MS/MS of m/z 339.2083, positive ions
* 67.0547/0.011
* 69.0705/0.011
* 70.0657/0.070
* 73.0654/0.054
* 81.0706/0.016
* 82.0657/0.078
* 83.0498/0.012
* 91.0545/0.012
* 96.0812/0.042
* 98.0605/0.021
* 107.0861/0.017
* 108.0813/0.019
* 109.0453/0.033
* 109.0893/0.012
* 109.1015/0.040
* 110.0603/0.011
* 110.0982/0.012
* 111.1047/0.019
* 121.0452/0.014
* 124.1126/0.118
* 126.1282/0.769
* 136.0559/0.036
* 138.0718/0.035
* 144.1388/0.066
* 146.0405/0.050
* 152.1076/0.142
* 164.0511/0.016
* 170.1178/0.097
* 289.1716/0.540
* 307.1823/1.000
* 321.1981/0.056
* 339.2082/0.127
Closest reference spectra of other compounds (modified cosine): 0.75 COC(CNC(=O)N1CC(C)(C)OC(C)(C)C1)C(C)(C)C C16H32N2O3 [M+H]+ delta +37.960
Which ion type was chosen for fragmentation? [M+H]+
Determine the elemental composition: C18H27FN2O3
Determine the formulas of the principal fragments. 307.1823 C17H24FN2O2+, 289.1716 C17H22FN2O+, 126.1282 C8H16N+
What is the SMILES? COC(CNC(=O)N1CC(C)(C)OC(C)(C)C1)c1ccc(F)cc1
MS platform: Bruker timsTOF Pro 2
Which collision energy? stepped 20/40/60 eV
CCS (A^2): 183.8
